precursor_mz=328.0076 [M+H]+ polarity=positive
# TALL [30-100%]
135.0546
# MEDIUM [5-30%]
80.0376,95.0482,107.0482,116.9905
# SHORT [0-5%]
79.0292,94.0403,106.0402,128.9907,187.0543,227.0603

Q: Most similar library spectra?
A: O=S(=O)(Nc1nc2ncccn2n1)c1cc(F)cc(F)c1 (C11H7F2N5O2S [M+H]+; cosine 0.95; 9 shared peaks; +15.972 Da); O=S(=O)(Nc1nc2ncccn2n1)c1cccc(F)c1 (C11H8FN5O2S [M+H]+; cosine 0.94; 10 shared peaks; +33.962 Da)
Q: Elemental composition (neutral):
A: C11H7ClFN5O2S
Q: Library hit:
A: 2-chloro-5-fluoro-N-{[1,2,4]triazolo[1,5-a]pyrimidin-2-yl}benzene-1-sulfonamide
Q: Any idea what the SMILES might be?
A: O=S(=O)(Nc1nc2ncccn2n1)c1cc(F)ccc1Cl
Q: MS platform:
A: Bruker timsTOF Pro 2
Q: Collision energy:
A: 60 eV
Q: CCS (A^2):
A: 163.5
